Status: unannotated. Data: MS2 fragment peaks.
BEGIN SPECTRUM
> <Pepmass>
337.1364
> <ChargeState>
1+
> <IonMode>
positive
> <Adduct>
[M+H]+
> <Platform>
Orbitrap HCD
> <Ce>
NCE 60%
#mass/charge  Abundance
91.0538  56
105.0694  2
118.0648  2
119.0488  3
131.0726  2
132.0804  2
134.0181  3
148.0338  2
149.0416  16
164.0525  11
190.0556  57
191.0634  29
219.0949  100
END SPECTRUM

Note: [M+H]+ assumed; M = 337.1364 - 1.0073 = 336.1291 Da.
Taking C20H20N2OS from the 29 candidates at 5 ppm (-1.5 ppm error, RDBE 12).
Interpreting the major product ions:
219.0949 C12H15N2S+, loss of C8H6O
191.0634 C10H11N2S+, loss of C10H10O
190.0556 C10H10N2S+, loss of C10H11O
119.0488 C8H7O+, loss of C12H14N2S
91.0538 C7H7+, loss of C13H14N2OS; benzyl/tropylium
Confirmed: CCN(C(=O)Cc1ccccc1)c1nc(-c2ccc(C)cc2)cs1 (C20H20N2OS).
